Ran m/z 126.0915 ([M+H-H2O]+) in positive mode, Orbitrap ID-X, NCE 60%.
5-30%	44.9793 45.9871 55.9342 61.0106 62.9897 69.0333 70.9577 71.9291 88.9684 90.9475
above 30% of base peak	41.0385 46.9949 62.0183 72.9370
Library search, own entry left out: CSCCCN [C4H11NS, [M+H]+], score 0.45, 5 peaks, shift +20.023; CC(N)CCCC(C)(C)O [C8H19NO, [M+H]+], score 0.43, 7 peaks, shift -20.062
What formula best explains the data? C7H13NO2
For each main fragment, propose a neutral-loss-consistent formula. 69.0333 C4H5O+, 41.0385 C3H5+
Name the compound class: Carboxylic acids and derivatives / Carboxylic acid derivatives
Functional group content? amide; alcohol
Structure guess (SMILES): OC(C)CNC(=O)C(=C)C
